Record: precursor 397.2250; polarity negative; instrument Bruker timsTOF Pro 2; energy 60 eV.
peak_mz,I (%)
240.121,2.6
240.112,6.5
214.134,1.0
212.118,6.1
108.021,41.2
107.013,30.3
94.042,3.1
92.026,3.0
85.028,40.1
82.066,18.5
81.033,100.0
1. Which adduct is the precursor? [M-H]-
2. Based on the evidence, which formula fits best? C22H30N4O3
3. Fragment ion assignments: 108.021 C4H2N3O-; 107.013 C6H3O2-; 85.028 C4H5O2-; 82.066 C5H8N-; 81.033 C5H5O-
4. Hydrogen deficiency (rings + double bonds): 10
5. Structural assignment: CC1CN(C(=O)Nc2ccnn2Cc2ccc(C(C)C)cc2)CC2(CCOC2)O1
